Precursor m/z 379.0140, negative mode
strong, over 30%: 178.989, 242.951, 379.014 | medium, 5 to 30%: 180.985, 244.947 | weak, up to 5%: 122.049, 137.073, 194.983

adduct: [M-H]-
candidate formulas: C14H12ClF3N2O3S (+0.9 ppm), C20H4F4N2O2 (+1.0 ppm), C18H9N2O6P (+3.8 ppm), C11H11Cl2F5N4O (-4.6 ppm), C16H9FO10 (+8.7 ppm); 210 CHNOPSFCl formulas within 10 ppm
formula: C14H12ClF3N2O3S
smiles: Cc1ccn(C)c(=O)c1NS(=O)(=O)c1cc(Cl)cc(C(F)(F)F)c1
instrument: Bruker timsTOF Pro 2
collision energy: stepped 20/40/60 eV
ccs: 176.3
